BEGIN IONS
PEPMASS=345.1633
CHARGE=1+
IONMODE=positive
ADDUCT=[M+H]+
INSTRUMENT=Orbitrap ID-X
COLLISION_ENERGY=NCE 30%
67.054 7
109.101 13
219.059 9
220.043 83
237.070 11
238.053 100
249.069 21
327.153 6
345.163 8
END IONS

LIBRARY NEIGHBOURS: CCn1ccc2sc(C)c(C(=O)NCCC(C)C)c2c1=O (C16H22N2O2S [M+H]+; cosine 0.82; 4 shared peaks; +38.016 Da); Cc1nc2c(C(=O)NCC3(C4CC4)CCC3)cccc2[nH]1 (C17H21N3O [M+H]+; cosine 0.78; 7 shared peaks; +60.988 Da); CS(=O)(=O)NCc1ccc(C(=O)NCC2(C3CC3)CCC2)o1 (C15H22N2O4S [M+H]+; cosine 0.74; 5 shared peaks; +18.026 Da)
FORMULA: C19H24N2O2S
NAME: N-[2-(CYCLOHEX-1-EN-1-YL)ETHYL]-5-ETHYL-2-METHYL-4-OXO-4H,5H-THIENO[3,2-C]PYRIDINE-3-CARBOXAMIDE
SMILES: CCn1ccc2sc(C)c(C(=O)NCCC3=CCCCC3)c2c1=O
